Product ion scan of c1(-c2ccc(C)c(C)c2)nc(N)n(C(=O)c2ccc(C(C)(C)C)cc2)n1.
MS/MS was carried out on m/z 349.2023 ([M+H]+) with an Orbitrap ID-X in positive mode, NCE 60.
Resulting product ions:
[
'91.0539','6'
'105.0695','8'
'118.0774','3'
'146.0724','15'
'161.0959','100'
]
